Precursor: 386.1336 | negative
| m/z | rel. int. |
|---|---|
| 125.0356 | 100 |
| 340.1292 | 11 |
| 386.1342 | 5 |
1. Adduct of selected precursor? [M+HCOO]-
2. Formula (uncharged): C16H18F3N3O2
3. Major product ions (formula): 340.1292 C16H17F3N3O2-, 125.0356 C5H5N2O2-
4. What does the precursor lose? CH2O2 (formic acid from the adduct) to 340.1292
5. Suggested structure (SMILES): c1cc(CN(C(=O)C2(NC(N)=O)CC2)C2CC2)ccc1C(F)(F)F
6. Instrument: Bruker timsTOF Pro 2
7. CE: 20 eV
8. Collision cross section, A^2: 185.3
